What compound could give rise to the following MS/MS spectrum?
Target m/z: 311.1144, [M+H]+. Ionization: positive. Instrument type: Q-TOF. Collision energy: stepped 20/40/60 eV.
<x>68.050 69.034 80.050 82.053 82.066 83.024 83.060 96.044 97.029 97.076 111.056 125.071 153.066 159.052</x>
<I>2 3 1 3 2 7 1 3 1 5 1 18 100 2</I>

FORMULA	C16H14N4O3
SMILES	Cc1noc(CCCc2nc(-c3cc4ccccc4o3)no2)n1
